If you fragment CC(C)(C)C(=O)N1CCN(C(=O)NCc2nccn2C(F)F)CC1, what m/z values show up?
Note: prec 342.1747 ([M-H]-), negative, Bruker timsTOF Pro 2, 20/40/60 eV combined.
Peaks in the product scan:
342.174 501 C15H22F2N5O2-
292.178 125 C14H22N5O2-
172.032 79 C6H4F2N3O-
169.135 999 C9H17N2O-
122.035 40 C5H4N3O-
106.041 57 C5H4N3-
100.077 152 C5H10NO-
